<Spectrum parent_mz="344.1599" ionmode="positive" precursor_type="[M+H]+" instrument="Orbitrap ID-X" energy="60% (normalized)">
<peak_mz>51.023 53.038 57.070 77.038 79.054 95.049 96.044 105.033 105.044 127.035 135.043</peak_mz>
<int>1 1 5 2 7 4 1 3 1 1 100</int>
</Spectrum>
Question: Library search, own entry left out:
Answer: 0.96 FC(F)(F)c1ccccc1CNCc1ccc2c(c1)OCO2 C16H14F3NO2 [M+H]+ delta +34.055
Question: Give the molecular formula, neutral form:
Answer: C18H21N3O4
Question: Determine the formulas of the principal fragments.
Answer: 135.043 C8H7O2+, 105.033 C7H5O+, 95.049 C6H7O+, 79.054 C6H7+, 57.070 C4H9+
Question: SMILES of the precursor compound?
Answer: CC(C)(C)c1noc(C2CC(=O)N(Cc3ccc4c(c3)OCO4)C2)n1
